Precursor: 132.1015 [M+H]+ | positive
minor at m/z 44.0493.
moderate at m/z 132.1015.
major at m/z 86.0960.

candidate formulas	C6H13NO2 (-3.1 ppm)
formula	C6H13NO2
neutral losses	CH2O2 (formic acid (or H2O + CO)) to 86.0960
diagnostic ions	86.0960 = leucine/isoleucine immonium
class	Amino acids, peptides, and analogues
np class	Amino acids and Peptides; Small peptides
name	L-leucine
smiles	NC(CC(C)C)C(=O)O
reported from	Caenorhabditis elegans, Homo sapiens, Saccharomyces cerevisiae, Punica granatum and 15 more
instrument	Orbitrap ID-X
collision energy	15% (normalized)
